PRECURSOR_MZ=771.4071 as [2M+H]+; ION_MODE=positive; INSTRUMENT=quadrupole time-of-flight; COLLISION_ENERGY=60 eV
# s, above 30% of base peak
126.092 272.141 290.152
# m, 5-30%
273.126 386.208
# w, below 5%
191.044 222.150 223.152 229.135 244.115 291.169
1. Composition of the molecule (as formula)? C21H27N3O4
2. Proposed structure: Cn1c(=O)oc2cc(NC(=O)C3CCC(NC(=O)C4CCCC4)CC3)ccc21
